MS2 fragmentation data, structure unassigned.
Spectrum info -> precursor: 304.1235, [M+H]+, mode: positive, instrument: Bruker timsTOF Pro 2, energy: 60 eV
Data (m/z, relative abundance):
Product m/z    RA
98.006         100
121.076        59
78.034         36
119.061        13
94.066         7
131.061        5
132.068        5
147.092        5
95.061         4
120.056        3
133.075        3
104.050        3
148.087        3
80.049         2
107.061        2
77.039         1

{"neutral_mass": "303.1154", "formula": "C14H17N5OS", "groups": "aniline nitrogen, urea, pyridine, piperazine, thiazole", "smiles": "O=C(NCc1nccs1)N1CCN(c2ccccn2)CC1"}
